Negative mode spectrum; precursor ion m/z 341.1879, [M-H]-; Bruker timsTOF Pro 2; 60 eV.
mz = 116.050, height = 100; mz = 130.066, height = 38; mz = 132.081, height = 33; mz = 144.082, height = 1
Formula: C20H26N2O3
Fragments: 132.081 C9H10N-, 130.066 C9H8N-, 116.050 C8H6N-
Groups: carboxylic acid, amide, tertiary amine, benzene ring, pyrrolidine
Smiles: CC1Cc2ccccc2N1C(=O)CN1C(C(=O)O)CC2CCCCC21
